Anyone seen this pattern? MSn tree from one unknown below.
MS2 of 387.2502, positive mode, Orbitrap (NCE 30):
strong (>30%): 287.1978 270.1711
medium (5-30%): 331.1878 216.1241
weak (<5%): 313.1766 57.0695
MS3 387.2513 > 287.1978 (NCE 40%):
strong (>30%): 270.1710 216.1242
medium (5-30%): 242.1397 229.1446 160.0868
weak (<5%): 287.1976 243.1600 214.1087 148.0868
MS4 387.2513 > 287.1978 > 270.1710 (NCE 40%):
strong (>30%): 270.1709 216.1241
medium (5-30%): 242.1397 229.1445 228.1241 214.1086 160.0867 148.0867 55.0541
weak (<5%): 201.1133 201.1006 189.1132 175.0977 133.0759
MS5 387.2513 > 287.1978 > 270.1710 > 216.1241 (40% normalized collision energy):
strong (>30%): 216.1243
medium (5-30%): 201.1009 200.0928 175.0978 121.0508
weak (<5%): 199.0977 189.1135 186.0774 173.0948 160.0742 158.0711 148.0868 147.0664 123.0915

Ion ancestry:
C20H31N6O2+ -(C5H8O2)-> C15H23N6+ -(H3N)-> C15H20N5+ -(C4H6)-> C11H14N5+
Q: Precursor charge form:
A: [M+H]+
Q: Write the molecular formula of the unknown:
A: C20H30N6O2
Q: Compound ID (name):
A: tert-butyl N-{1-[3-(3,4,5-trimethyl-1H-pyrazol-1-yl)pyrazin-2-yl]piperidin-4-yl}carbamate
Q: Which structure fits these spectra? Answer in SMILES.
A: Cc1nn(-c2nccnc2N2CCC(NC(=O)OC(C)(C)C)CC2)c(C)c1C
